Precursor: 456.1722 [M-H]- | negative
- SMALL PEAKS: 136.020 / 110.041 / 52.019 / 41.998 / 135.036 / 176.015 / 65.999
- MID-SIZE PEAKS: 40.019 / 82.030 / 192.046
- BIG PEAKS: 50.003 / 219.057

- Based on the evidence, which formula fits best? C27H24FN3O3
- Annotate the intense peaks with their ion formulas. 219.057 C11H8FN2O2-; 52.019 C3H2N-; 50.003 C3N-; 40.019 C2H2N-
- Identify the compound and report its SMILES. COc1cc(=O)n(-c2ccc(F)cc2)nc1C(=O)NCCC(c1ccccc1)c1ccccc1
- MS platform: Orbitrap ID-X, MSn scans merged into one pseudo-MS2
- Energy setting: stepped or merged NCE 15/20/40/60
